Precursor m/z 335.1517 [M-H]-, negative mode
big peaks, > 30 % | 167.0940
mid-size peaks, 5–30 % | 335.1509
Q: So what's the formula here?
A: C19H20N4O2
Q: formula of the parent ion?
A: C19H19N4O2-
Q: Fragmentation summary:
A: 167.0940 C7H11N4O-
Q: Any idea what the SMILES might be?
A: c1ccc2cccc(CC(=O)N3CC(OC)CC3c3ncn[nH]3)c2c1
Q: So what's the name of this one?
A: 1-[(2S,4R)-4-methoxy-2-(1H-1,2,4-triazol-5-yl)pyrrolidin-1-yl]-2-(naphthalen-1-yl)ethan-1-one
Q: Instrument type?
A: Bruker timsTOF Pro 2
Q: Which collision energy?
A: 20 eV
Q: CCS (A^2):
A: 191.2
